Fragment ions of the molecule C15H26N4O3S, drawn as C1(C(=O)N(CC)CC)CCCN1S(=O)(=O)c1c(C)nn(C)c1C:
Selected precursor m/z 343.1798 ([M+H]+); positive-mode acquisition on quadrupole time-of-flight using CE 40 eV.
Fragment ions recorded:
#m/z|Rel. Int.|annotation
109.077|5|C6H9N2+
125.072|7|C6H9N2O+
173.039|100|
175.035|6|
Collision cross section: 174.8
